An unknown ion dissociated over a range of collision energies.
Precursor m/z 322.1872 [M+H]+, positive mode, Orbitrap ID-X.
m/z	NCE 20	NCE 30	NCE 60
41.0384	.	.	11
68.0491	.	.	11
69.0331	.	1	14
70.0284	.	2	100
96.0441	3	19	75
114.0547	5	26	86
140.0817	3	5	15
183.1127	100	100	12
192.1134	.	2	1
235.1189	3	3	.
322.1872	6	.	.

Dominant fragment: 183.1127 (C9H15N2O2+) at low energy, 70.0284 (C3H4NO+) at high energy.
Q: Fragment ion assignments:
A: 183.1127 C9H15N2O2+, 140.0817 C6H10N3O+, 114.0547 C5H8NO2+, 96.0441 C5H6NO+, 70.0284 C3H4NO+, 69.0331 C4H5O+, 68.0491 C4H6N+, 41.0384 C3H5+
Q: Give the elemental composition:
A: C15H23N5O3
Q: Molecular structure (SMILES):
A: n1nc(OC2CCN(C(=O)N3CCOCC3)C2)ccc1N(C)C
